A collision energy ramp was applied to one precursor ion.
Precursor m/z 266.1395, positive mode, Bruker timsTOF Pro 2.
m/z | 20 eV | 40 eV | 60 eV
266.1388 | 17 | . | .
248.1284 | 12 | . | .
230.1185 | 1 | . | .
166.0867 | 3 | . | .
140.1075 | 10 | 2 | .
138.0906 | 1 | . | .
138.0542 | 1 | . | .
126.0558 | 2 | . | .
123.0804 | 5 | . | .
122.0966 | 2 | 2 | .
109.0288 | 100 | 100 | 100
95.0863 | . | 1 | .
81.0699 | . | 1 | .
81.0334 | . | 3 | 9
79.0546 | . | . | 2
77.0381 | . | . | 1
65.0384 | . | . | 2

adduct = [M+H]+
formula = C14H19NO4
smiles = Cc1ccoc1C(=O)N1CCCCC1CCC(=O)O
